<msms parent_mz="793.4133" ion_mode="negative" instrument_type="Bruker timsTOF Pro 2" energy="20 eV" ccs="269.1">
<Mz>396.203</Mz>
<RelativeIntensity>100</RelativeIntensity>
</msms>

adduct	[2M-H]-
neutral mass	397.2114
formula	C21H27N5O3
fragments	396.203 C21H26N5O3-
rdbe	11
